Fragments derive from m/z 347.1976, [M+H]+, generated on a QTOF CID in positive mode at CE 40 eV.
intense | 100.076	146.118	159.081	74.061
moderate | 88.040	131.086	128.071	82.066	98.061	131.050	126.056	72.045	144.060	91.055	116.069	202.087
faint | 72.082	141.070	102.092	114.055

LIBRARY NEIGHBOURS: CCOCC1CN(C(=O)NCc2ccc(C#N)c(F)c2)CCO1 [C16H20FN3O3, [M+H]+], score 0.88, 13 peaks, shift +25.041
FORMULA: C19H26N2O4
PRECURSOR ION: C19H27N2O4+
FRAGMENTS: 159.081 C11H11O+, 146.118 C7H16NO2+, 100.076 C5H10NO+, 88.040 C3H6NO2+, 74.061 C3H8NO+
SMILES: c1(CCNC(=O)N2CCOC(COCC)C2)c(C)oc2ccccc12
